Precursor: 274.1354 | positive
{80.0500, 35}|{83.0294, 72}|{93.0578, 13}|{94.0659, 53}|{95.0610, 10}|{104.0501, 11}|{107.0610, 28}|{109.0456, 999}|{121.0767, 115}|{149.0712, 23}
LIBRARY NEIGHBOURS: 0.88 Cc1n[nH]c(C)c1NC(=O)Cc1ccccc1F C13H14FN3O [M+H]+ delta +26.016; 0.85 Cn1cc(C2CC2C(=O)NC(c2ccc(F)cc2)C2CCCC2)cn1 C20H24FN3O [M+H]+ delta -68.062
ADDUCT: [M+H]+
CANDIDATE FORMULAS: C15H16FN3O (+1.4 ppm), C12H17F2N3O2 (-2.8 ppm), C14H21ClFNO (-5.3 ppm), C8H13F2N9 (+7.1 ppm), C9H21ClFN3O3 (+9.4 ppm); 16 CHNOPSFCl formulas within 10 ppm
FORMULA: C15H16FN3O
DIAGNOSTIC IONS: 109.0456 = fluorobenzyl
SMILES: Cn1cc(C2CC2C(=O)NCc2ccccc2F)cn1
NAME: N-[(2-fluorophenyl)methyl]-2-(1-methyl-1H-pyrazol-4-yl)cyclopropane-1-carboxamide
INSTRUMENT: Bruker timsTOF Pro 2
COLLISION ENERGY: 40 eV
CCS: 175.8
